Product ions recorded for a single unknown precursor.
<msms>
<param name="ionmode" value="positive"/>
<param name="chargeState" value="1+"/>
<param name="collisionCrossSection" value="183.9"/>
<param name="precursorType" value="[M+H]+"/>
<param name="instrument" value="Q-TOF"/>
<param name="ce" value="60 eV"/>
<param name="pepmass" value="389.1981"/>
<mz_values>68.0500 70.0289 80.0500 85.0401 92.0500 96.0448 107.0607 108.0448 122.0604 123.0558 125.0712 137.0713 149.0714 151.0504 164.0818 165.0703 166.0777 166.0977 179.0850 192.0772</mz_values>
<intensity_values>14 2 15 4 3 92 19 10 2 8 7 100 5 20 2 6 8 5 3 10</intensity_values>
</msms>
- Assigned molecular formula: C23H24N4O2
- Annotated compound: N-(2-{[1,1'-biphenyl]-4-yl}ethyl)-4-methoxy-5H,6H,7H,8H-pyrido[4,3-d]pyrimidine-6-carboxamide
- Structure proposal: COc1ncnc2c1CN(C(=O)NCCc1ccc(-c3ccccc3)cc1)CC2
